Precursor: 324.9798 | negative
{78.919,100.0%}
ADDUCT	[M-H]-
FORMULA	C13H9BrF2N2O
FRAGMENTS	78.919 Br-
GROUPS	amide, benzene ring, pyridine, aryl fluoride, aryl bromide
SMILES	Fc1cnccc1NC(=O)Cc1ccc(Br)c(F)c1
NAME	2-(4-bromo-3-fluorophenyl)-N-(3-fluoropyridin-4-yl)acetamide
INSTRUMENT	Bruker timsTOF Pro 2
COLLISION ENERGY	60 eV
CCS	163.0
